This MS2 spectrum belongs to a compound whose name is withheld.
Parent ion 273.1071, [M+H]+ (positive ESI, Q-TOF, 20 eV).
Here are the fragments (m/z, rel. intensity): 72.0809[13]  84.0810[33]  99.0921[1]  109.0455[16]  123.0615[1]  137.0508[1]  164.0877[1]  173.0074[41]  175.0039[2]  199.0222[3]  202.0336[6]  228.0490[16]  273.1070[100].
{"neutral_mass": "272.0995", "precursor_ion": "C12H18FN2O2S+", "fragments": "228.0490 C10H11FNO2S+; 173.0074 C7H6FO2S+; 109.0455 C7H6F+; 84.0810 C5H10N+; 72.0809 C4H10N+", "neutral_losses": "C2H7N (dimethylamine or ethylamine) to 228.0490", "diagnostic_ions": "109.0455 = fluorobenzyl", "formula": "C12H17FN2O2S", "rdbe": "5", "groups": "tertiary amine, sulfonamide, benzene ring, aryl fluoride", "smiles": "Cc1c(F)cccc1S(=O)(=O)N1CC(N(C)C)C1"}
